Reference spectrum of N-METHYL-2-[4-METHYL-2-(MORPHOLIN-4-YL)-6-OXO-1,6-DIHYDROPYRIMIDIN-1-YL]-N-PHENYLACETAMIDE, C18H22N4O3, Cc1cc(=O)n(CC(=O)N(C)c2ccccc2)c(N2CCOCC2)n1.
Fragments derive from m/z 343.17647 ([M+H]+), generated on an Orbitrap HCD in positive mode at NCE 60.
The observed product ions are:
# high
91.05388, 120.08051, 178.09750
# mid
42.03364, 79.05391, 84.04404, 107.05999, 137.07069, 148.07548, 152.08168, 196.10814
# low
44.04930, 93.06973, 109.03952, 110.05970, 134.07100
